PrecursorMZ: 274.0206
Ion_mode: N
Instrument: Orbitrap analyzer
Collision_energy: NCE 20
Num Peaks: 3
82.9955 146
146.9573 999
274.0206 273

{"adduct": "[M-H]-", "precursor_ion": "C10H12NO4S2-", "formula": "C10H13NO4S2", "rdbe": "5", "groups": "carboxylic acid; sulfonamide; piperidine; thiophene", "smiles": "O=C(O)C1CCCCN1S(=O)(=O)c1cccs1"}
